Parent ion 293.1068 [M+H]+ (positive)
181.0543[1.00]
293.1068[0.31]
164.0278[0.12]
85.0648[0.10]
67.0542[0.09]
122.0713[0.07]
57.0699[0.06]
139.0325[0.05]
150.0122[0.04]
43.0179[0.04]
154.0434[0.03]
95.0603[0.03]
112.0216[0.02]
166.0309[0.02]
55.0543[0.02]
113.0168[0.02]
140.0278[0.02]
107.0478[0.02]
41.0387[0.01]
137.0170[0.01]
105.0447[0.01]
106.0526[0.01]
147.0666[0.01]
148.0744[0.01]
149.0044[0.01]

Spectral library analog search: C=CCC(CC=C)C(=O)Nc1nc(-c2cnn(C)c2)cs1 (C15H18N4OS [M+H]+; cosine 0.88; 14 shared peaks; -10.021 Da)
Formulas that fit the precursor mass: C13H16N4O2S (+0.4 ppm), C13H13F5N2 (-1.3 ppm), C10H20ClF3N2S (+2.5 ppm), C8H19F3N4S2 (-2.7 ppm), C8H11F3N8O (-4.3 ppm); 19 CHNOPSFCl formulas within 5 ppm
Write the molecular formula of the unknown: C13H16N4O2S
What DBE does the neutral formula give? 8
Report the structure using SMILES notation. Cn1cc(-c2csc(NC(=O)C3CCOCC3)n2)cn1
Instrument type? Orbitrap ID-X
CE: merged NCE 20/30/60
